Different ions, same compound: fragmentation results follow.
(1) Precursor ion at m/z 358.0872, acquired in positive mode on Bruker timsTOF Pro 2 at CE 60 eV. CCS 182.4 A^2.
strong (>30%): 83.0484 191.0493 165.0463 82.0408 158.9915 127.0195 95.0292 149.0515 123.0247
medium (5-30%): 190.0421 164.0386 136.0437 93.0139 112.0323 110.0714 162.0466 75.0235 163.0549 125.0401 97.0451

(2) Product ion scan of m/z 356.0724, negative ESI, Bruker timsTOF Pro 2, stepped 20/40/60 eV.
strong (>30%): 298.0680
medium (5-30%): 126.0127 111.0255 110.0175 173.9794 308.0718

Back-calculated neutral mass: 357.0799 from 358.0872 as [M+H]+, 357.0797 from 356.0724 as [M-H]-.
Assigned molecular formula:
C14H16FN3O5S
Identify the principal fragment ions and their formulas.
from the [M-H]- precursor, 298.0680 C12H13FN3O3S-, 126.0127 C4H4N3S-, 111.0255 C6H4FO-
Any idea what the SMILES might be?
CC(C)n1ccc(NS(=O)(=O)c2ccc(OCC(=O)O)c(F)c2)n1
